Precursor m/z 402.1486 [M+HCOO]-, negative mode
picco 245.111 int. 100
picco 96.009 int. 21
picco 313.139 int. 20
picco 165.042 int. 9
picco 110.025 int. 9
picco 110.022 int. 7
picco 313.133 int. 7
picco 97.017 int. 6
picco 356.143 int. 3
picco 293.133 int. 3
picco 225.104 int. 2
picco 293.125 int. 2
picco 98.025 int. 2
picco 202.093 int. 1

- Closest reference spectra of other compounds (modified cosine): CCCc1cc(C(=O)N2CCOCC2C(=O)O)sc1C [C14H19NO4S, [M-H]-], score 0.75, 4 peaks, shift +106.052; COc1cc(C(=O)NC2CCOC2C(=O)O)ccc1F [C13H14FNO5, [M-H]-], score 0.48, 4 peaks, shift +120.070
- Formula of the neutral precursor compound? C16H21F2N3O4
- Interpreted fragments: 245.111 C11H15F2N2O2-, 110.025 C5H4NO2-, 97.017 C4H3NO2-
- What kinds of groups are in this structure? amide; alcohol; tertiary amine; furan
- Give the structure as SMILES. NC(=O)c1ccc(C(=O)NCC2(O)CN(CC3CCC(F)(F)C3)C2)o1
- Instrument: Bruker timsTOF Pro 2
- CE: 40 eV
- CCS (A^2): 196.2
